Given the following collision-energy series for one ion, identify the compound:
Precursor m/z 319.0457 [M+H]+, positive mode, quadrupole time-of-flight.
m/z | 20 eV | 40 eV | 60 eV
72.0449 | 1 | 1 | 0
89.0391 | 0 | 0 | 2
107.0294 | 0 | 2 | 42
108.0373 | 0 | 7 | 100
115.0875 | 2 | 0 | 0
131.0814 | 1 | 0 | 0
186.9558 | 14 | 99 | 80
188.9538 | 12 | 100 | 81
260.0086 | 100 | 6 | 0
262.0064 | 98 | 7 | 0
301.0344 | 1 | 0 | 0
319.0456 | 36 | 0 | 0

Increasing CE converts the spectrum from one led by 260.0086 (C10H12BrFNO+) to one led by 108.0373 (C7H5F+).
{"fragments": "260.0086 C10H12BrFNO+; 186.9558 C7H5BrF+; 108.0373 C7H5F+; 107.0294 C7H4F+", "formula": "C12H16BrFN2O2", "smiles": "CNC(=O)CN(CCO)Cc1cc(Br)ccc1F", "name": "2-{[(5-bromo-2-fluorophenyl)methyl](2-hydroxyethyl)amino}-N-methylacetamide"}
